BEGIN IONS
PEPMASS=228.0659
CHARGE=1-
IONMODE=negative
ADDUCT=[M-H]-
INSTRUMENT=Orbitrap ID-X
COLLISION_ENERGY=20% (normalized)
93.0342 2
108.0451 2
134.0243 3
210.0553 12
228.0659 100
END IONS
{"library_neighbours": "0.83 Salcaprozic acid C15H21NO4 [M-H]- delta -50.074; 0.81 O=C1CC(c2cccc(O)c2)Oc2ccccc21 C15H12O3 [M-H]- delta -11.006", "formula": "C13H11NO3", "fragments": "210.0553 C13H8NO2-", "neutral_losses": "H2O (water) to 210.0553", "smiles": "O=C(Nc1ccc(O)cc1)c1ccccc1O", "name": "osalmid"}
